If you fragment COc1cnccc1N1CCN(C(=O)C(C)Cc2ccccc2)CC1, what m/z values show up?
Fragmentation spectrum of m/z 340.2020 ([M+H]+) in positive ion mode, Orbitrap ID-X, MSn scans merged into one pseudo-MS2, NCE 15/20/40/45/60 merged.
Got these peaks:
Dominant (> 30 %): 340.202; 216.138 | Intermediate (5–30 %): 91.054; 137.071; 151.087; 194.129; 82.065; 123.055; 95.037; 70.065; 97.089; 121.040; 125.084 | Minor (≤ 5 %): 124.076; 123.068
